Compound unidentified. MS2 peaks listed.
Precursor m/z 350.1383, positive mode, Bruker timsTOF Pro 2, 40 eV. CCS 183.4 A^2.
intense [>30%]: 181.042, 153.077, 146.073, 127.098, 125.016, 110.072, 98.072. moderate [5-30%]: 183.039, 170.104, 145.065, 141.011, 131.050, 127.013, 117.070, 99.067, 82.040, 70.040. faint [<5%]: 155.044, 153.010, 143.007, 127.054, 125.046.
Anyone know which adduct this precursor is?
[M+H]+
Provide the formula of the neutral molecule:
C16H20ClN5O2
Proposed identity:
1-(8-chloro-2,3,4,5-tetrahydro-1-benzoxepin-5-yl)-3-[(4-ethyl-4H-1,2,4-triazol-3-yl)methyl]urea
Structure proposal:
CCn1cnnc1CNC(=O)NC1CCCOc2cc(Cl)ccc21
